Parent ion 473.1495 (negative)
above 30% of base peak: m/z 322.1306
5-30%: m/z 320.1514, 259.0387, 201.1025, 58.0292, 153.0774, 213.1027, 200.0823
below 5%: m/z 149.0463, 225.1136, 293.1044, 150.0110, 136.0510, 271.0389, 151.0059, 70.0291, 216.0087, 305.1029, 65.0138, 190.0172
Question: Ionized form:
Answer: [M-H]-
Question: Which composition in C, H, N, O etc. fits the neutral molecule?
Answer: C25H23ClN6O2
Question: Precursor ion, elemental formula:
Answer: C25H22ClN6O2-
Question: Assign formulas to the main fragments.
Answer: 322.1306 C17H16N5O2-, 293.1044 C16H13N4O2-, 259.0387 C12H8ClN4O-, 225.1136 C13H13N4-, 213.1027 C13H13N2O-, 201.1025 C12H13N2O-, 149.0463 C6H5N4O-, 58.0292 C2H4NO-
Question: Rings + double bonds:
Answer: 17
Question: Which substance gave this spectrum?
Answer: 4-[7-(4-CHLOROPHENYL)-8-OXO-7H,8H-[1,2,4]TRIAZOLO[4,3-A]PYRAZIN-3-YL]-N-[2-(1H-INDOL-3-YL)ETHYL]BUTANAMIDE
Question: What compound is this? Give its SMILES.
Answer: O=C(CCCc1nnc2c(=O)n(-c3ccc(Cl)cc3)ccn12)NCCc1c[nH]c2ccccc12
Question: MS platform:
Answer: Orbitrap ID-X
Question: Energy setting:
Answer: NCE 45%
